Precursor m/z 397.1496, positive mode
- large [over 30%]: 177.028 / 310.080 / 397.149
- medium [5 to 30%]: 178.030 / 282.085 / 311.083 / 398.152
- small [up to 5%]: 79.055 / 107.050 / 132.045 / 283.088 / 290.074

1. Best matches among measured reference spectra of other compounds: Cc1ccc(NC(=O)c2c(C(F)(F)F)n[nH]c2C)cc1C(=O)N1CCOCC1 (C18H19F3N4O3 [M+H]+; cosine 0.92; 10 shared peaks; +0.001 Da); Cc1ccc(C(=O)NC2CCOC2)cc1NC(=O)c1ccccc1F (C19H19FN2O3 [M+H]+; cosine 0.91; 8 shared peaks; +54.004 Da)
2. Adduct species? [M+H]+
3. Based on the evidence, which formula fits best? C18H19F3N4O3
4. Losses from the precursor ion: C4H9NO (morpholine) to 310.080
5. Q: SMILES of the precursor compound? Cc1ccc(NC(=O)c2cnn(C)c2C(F)(F)F)cc1C(=O)N1CCOCC1
6. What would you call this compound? 1-methyl-N-[4-methyl-3-(morpholine-4-carbonyl)phenyl]-5-(trifluoromethyl)-1H-pyrazole-4-carboxamide
7. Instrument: Bruker timsTOF Pro 2
8. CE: 20/40/60 eV combined
9. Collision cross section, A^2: 192.4
